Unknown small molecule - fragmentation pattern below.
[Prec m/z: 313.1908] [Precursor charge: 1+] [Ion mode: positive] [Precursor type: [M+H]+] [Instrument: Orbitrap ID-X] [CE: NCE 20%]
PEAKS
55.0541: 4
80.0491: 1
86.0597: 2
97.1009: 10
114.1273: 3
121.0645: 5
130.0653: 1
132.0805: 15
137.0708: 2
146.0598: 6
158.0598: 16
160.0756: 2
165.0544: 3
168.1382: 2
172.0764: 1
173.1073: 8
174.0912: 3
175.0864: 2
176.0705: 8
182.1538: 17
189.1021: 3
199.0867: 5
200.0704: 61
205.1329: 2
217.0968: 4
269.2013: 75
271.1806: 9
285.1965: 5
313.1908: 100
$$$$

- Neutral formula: C19H24N2O2
- Tentative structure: O=C(CCc1conc1-c1ccccc1)NCC1CCCCC1
- Molecule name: N-(CYCLOHEXYLMETHYL)-3-(3-PHENYL-1,2-OXAZOL-4-YL)PROPANAMIDE
